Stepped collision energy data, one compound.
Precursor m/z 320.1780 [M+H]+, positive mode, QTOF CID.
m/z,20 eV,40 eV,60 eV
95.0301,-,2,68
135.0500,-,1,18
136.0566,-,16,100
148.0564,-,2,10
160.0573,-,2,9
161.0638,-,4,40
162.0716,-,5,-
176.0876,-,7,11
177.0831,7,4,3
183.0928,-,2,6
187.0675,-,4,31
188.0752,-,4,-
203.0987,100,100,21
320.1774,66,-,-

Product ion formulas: 203.0987 C12H12FN2+, 187.0675 C11H8FN2+, 95.0301 C6H4F+
What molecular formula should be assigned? C17H22FN3O2
Top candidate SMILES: Cc1c(C(C)NC(=O)COC(C)C)cnn1-c1ccc(F)cc1
Structure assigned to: N-{1-[1-(4-fluorophenyl)-5-methyl-1H-pyrazol-4-yl]ethyl}-2-(propan-2-yloxy)acetamide
